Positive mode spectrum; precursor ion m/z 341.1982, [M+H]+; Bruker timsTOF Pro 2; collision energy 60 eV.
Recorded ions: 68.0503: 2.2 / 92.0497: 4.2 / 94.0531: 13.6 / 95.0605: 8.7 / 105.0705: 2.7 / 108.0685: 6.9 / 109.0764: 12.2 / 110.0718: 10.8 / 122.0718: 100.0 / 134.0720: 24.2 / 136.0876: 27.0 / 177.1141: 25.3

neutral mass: 340.1899
precursor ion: C19H25N4O2+
fragments: 177.1141 C9H13N4+; 136.0876 C7H10N3+; 134.0720 C7H8N3+; 122.0718 C6H8N3+; 94.0531 C5H6N2+
formula: C19H24N4O2
rdbe: 10
groups: amide; aniline nitrogen; benzene ring; piperazine; pyrimidine
smiles: Cc1cc(C)cc(OCC(=O)N2CCN(c3cc(C)ncn3)CC2)c1
name: 2-(3,5-dimethylphenoxy)-1-[4-(6-methylpyrimidin-4-yl)piperazin-1-yl]ethan-1-one
